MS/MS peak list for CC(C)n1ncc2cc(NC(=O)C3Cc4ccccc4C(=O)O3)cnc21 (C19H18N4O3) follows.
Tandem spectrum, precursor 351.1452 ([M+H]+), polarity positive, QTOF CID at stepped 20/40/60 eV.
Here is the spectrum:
91.055|6
103.055|8
106.041|6
119.050|11
131.050|26
135.066|6
161.047|22
263.094|14
281.105|9
309.099|38
351.146|100
CCS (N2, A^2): 191.2
